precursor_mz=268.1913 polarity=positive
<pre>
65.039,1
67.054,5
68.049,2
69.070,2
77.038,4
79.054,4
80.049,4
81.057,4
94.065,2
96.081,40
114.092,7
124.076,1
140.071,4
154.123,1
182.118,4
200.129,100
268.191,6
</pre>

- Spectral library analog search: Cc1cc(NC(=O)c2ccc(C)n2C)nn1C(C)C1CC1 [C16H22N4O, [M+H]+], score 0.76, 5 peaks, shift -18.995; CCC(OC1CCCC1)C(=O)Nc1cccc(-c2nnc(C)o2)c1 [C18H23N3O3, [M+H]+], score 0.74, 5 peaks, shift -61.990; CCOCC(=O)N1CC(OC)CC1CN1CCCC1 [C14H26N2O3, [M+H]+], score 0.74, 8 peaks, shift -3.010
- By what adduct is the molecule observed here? [M+H]+
- Formulas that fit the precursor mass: C8H25N7OS (-0.4 ppm), C12H26FNO4 (-2.1 ppm), C15H25NO3 (+2.2 ppm), C13H27F2NS (+3.0 ppm), C13H22FN5 (-7.1 ppm); 8 CHNOPSFCl formulas within 10 ppm
- Determine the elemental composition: C15H25NO3
- Key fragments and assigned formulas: 200.129 C10H18NO3+, 114.092 C6H12NO+, 96.081 C6H10N+
- Best-matching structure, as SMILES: CCC(OC1CCCC1)C(=O)N1CC(O)(C2CC2)C1
- Instrument: Bruker timsTOF Pro 2
- CE: 20/40/60 eV combined
- Collision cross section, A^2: 165.1
